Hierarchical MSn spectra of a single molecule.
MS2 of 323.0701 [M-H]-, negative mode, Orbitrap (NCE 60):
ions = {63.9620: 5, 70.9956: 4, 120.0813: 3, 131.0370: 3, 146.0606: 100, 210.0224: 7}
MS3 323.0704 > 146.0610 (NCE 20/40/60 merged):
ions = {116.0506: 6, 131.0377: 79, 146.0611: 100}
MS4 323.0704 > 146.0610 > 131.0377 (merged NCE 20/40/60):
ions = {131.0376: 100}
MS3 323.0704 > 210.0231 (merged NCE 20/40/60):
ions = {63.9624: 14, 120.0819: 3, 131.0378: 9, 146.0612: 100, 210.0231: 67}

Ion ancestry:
C14H15N2O5S- -(C5H7NO4S)-> C9H8NO- -(CH3)-> C8H5NO-
C14H15N2O5S- -(C5H7NO2)-> C9H8NO3S-
{"formula": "C14H16N2O5S", "smiles": "CN1C(=O)Cc2cc(S(=O)(=O)N3CCCC3C(=O)O)ccc21"}
